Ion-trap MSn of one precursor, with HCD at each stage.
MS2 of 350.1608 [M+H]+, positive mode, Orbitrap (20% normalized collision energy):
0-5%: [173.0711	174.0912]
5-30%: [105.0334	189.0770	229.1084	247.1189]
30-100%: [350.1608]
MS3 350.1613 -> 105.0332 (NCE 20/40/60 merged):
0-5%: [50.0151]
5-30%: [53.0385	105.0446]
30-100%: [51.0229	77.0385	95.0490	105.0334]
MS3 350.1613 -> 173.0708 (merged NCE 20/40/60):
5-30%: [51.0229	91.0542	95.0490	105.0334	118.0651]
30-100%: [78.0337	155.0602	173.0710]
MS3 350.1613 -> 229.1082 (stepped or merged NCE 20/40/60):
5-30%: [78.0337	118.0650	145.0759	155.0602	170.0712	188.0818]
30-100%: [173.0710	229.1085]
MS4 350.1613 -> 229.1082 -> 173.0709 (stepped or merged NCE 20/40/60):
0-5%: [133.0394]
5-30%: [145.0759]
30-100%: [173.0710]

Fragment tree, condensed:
C19H20N5O2+ -(C12H15N5O)-> C7H5O+
C19H20N5O2+ -(C9H11N3O)-> C10H9N2O+
C19H20N5O2+ -(C7H7NO)-> C12H13N4O+ -(C2H4N2)-> C10H9N2O+
{"formula": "C19H19N5O2", "smiles": "c1ccccc1C(=O)NC1CCN(c2ncccc2-c2nc(C)no2)C1"}
